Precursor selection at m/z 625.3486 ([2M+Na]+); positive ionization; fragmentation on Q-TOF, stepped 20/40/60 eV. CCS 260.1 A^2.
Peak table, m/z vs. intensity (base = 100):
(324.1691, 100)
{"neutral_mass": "301.1790", "formula": "C17H23N3O2", "precursor_ion": "C34H46N6NaO4+", "fragments": "324.1691 C17H23N3NaO2+"}
